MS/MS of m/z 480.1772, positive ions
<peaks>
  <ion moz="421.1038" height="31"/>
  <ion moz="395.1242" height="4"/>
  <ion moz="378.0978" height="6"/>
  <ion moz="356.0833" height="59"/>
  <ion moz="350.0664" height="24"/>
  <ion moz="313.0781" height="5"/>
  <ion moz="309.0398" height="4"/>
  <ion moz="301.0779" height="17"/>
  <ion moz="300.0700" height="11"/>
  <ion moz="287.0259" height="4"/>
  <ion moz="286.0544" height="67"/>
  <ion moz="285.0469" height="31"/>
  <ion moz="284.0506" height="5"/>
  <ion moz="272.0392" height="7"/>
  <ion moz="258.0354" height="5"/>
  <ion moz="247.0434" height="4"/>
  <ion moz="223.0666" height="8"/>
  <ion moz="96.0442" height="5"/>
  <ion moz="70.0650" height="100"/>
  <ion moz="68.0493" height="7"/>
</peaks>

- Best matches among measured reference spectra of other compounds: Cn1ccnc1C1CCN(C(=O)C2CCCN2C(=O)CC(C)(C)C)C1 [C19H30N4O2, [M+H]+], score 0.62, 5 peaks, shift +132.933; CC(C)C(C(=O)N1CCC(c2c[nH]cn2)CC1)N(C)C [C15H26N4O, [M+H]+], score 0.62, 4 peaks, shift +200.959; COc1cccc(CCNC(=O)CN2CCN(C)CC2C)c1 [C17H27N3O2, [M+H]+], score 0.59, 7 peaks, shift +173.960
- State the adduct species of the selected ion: [M+H]+
- What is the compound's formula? C23H25ClF3N5O
- Which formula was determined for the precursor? C23H26ClF3N5O+
- Top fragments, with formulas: 421.1038 C20H17ClF3N4O+, 286.0544 C15H10ClFN3+, 70.0650 C4H8N+
- Proposed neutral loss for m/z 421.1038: C3H9N
- What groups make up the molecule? aniline nitrogen, urea, benzene ring, pyrrolidine, aryl fluoride, aryl chloride
- Putative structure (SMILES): O=C(NC(C)C)N1CCC(N=C2Nc3cc(F)ccc3N(CC(F)F)c3ccc(Cl)cc32)C1
- Assigned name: NVS-PAK1-1
- Which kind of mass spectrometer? Orbitrap ID-X
- Collision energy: NCE 60%
